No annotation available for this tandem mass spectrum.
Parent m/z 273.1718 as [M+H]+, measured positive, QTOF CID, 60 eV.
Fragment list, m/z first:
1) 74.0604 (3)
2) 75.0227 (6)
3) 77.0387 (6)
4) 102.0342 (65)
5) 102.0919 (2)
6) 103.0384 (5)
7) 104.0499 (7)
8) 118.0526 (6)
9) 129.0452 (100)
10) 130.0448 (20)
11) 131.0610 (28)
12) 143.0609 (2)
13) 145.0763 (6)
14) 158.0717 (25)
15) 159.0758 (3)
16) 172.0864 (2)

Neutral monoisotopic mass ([M+H]+): 273.1718 - 1.0073 = 272.1645 Da
Of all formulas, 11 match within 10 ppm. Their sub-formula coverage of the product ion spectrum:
C12H21FN4O2 -1.2 ppm, 8%
C15H20N4O +3.0 ppm, 87%
C8H17FN10 +8.7 ppm, 20%
C12H24N4OS -9.4 ppm, 11%
Record: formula C15H20N4O; mass accuracy +3.0 ppm; RDBE 8; chosen by fragment support.
Fragment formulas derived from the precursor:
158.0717 C9H8N3+, loss of C6H13NO
131.0610 C8H7N2+, loss of C7H14N2O
129.0452 C8H5N2+, loss of C7H16N2O
77.0387 C6H5+, loss of C9H16N4O; phenyl
74.0604 C3H8NO+, loss of C12H13N3
Substructures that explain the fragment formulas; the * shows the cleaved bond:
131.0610 *c1cnc2ccccc2n1
129.0452 *c1cnc2ccccc2n1
Candidate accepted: OCCN1CCCN(c2cnc3ccccc3n2)CC1, C15H20N4O.
